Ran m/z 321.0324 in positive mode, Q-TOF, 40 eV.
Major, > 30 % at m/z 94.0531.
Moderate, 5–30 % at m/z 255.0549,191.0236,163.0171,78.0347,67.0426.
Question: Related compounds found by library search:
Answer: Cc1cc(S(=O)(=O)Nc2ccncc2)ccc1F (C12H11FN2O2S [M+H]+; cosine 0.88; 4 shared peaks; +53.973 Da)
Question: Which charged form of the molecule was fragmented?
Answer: [M+H]+
Question: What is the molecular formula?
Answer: C12H8F4N2O2S
Question: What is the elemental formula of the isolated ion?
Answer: C12H9F4N2O2S+
Question: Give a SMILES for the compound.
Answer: O=S(=O)(Nc1ccccn1)c1ccc(F)c(C(F)(F)F)c1
